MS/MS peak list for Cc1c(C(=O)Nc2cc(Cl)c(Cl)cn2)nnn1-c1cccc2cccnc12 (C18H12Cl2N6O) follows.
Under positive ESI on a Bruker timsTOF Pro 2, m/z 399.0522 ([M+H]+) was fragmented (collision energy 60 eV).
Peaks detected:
mass = [101.039,109.980,128.050,129.057,145.956,154.066,155.062,156.069,169.076,171.092,181.076,188.962]
RelativeIntensity = [15,15,100,54,51,25,22,28,66,19,82,9]
